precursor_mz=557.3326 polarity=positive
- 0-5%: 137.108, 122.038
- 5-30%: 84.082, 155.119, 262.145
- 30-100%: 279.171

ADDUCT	[2M+H]+
NEUTRAL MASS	278.1630
FORMULA	C15H22N2O3
GROUPS	amide; methoxy; primary amine; benzene ring; piperidine
SMILES	COc1ccccc1OCCC(=O)N1CCCC(N)C1
INSTRUMENT	Bruker timsTOF Pro 2
COLLISION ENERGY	stepped 20/40/60 eV
CCS	219.3
